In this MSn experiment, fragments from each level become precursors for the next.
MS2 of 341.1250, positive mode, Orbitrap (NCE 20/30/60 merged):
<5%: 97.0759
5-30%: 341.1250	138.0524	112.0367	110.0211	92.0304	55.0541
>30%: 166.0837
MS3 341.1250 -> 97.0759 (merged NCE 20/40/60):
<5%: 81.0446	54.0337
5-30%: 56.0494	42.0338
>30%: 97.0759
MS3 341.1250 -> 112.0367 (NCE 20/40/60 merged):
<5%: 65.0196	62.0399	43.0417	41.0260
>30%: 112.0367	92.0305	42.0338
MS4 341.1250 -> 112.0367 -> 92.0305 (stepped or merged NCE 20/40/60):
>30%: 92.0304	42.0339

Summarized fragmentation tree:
C12H20F3N4O2S+ -(C7H11F3N2O2S)-> C5H9N2+
C12H20F3N4O2S+ -(C9H15N3O2S)-> C3H5F3N+ -(FH)-> C3H4F2N+
{"adduct": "[M+H]+", "formula": "C12H19F3N4O2S", "smiles": "Cc1cnn(C)c1S(=O)(=O)NC1CCN(CC(F)(F)F)CC1"}
